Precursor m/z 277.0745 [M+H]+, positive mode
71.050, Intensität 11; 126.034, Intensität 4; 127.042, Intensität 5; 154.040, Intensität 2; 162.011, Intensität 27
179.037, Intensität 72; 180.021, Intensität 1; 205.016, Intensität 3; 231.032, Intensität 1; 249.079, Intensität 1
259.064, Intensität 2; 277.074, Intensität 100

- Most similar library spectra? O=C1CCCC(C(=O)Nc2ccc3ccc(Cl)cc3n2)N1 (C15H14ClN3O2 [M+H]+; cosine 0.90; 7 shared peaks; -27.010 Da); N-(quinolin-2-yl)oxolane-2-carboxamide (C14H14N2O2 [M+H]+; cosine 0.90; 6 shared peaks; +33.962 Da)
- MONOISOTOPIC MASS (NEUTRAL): 276.0666
- Formula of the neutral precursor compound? C14H13ClN2O2
- Which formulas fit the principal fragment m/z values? 205.016 C10H6ClN2O+, 179.037 C9H8ClN2+, 162.011 C9H5ClN+, 127.042 C9H5N+, 126.034 C9H4N+, 71.050 C4H7O+
- SMILES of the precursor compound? c1(Cl)cc(NC(=O)C2CCCO2)nc2ccccc12
- Which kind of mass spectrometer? Bruker timsTOF Pro 2
- CE: 20/40/60 eV combined
- Collision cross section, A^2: 159.9
